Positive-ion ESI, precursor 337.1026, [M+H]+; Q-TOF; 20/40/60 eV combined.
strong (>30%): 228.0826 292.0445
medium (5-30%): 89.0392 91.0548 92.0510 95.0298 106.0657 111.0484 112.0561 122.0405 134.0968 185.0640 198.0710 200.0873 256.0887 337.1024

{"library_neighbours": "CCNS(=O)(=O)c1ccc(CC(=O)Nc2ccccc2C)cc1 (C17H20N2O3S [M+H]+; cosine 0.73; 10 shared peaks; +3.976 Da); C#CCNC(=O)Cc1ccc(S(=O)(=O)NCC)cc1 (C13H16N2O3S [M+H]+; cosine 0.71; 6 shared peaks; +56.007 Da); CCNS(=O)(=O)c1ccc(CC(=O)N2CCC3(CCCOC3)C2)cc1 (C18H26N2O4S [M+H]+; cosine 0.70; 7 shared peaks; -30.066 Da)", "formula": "C16H17FN2O3S", "smiles": "CCNS(=O)(=O)c1ccc(CC(=O)Nc2cccc(F)c2)cc1"}
